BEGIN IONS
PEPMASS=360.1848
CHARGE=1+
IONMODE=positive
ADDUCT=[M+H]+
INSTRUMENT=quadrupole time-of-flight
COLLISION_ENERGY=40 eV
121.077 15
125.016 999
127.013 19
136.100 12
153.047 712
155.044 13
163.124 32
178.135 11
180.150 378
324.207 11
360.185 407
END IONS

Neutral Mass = 359.1764
Fragments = 180.150 C10H18N3+; 153.047 C9H10Cl+; 125.016 C7H6Cl+
Formula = C20H26ClN3O
Rdbe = 9
Groups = amide; benzene ring; piperidine; imidazole; aryl chloride
Smiles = Cn1ccnc1CC1CCCN(C(=O)C(C)(C)c2ccccc2Cl)C1
